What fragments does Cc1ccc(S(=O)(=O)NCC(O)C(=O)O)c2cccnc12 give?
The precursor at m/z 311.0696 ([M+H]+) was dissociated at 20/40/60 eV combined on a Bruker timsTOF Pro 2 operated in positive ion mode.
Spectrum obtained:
ABUNDANT [over 30%]: 143.074 [C10H9N+], 311.070 [C13H15N2O5S+]. LESS ABUNDANT [5 to 30%]: 142.066 [C10H8N+], 265.064 [C12H13N2O3S+]. LOW ABUNDANCE [up to 5%]: 117.057, 208.043 [C10H10NO2S+], 235.054 [C11H11N2O2S+].
CCS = 165.7
